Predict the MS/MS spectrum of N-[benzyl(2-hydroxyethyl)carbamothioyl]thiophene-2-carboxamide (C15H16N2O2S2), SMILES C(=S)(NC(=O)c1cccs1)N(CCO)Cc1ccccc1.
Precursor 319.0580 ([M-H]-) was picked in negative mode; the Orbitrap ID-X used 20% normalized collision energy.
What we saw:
[41.9980 / 13 [CNO-], 57.9751 / 17 [CNS-], 82.9955 / 9 [C4H3S-], 126.0012 / 29 [C5H4NOS-], 126.9852 / 4, 190.0197 / 24 [C9H6N2OS-], 201.0660 / 3, 235.0536 / 53 [C11H11N2O2S-], 260.0740 / 3, 301.0466 / 8 [C15H13N2OS2-], 319.0570 / 100 [C15H15N2O2S2-]]
